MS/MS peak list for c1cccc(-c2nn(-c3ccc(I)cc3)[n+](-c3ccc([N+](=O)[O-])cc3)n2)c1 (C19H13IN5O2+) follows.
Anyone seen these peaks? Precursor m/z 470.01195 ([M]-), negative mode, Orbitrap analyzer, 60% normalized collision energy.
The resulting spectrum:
m/e | Abund
122.02459 | 52
126.90462 | 999
136.02718 | 107
